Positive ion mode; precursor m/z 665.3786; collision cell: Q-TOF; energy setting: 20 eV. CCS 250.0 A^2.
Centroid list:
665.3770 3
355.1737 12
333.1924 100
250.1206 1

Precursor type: [2M+H]+. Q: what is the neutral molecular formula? C17H24N4O3. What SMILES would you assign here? CC(=O)N1CC(C(=O)N2CCCCC2c2nnc(C3CCC3)o2)C1.
